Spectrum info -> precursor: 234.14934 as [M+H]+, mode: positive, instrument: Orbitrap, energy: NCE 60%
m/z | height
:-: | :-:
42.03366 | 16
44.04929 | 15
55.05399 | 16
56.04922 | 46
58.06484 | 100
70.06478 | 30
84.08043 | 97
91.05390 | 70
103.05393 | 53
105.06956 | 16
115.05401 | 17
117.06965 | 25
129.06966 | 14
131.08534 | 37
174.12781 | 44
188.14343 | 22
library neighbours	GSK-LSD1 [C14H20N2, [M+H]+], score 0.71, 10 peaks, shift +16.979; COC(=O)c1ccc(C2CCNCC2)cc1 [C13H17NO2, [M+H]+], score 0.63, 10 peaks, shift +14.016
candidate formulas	C7H19N7S (-0.9 ppm), C14H19NO2 (+2.1 ppm), C11H20FNO3 (-2.8 ppm)
formula	C14H19NO2
precursor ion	C14H20NO2+
fragments	174.12781 C12H16N+, 131.08534 C10H11+, 103.05393 C8H7+, 91.05390 C7H7+, 84.08043 C5H10N+, 70.06478 C4H8N+, 58.06484 C3H8N+, 56.04922 C3H6N+
smiles	N1(CC)CCC(C(=O)O)(c2ccccc2)CC1
